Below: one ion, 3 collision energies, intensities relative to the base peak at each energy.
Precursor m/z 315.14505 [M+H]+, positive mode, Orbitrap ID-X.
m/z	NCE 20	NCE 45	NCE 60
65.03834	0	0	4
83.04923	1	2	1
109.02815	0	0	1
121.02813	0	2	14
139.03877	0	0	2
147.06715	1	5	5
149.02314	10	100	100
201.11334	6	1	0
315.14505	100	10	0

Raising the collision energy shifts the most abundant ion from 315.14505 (C16H19N4O3+) to 149.02314 (C8H5O3+).
Question: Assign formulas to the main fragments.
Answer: 149.02314 C8H5O3+, 121.02813 C7H5O2+
Question: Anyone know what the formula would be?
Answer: C16H18N4O3
Question: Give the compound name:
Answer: 7-(2H-1,3-BENZODIOXOLE-5-CARBONYL)-3-(PROPAN-2-YL)-5H,6H,7H,8H-[1,2,4]TRIAZOLO[4,3-A]PYRAZINE
Question: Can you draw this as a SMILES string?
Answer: CC(C)c1nnc2n1CCN(C(=O)c1ccc3c(c1)OCO3)C2
